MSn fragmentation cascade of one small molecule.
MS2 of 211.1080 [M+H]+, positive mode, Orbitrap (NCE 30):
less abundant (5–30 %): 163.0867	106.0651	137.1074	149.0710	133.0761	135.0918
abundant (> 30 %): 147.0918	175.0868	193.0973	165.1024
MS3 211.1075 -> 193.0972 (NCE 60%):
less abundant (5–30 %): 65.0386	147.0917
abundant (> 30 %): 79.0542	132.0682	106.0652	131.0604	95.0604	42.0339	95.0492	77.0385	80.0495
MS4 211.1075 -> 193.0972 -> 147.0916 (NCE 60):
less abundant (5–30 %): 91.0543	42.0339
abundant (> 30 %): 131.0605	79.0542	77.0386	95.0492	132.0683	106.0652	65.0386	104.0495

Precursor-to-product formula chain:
C10H15N2O3+ -(H2O)-> C10H13N2O2+ -(CH2O2)-> C9H11N2+
1. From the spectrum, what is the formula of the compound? C10H14N2O3
2. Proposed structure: Cn1cc(C(=O)O)c(C2CCOCC2)n1
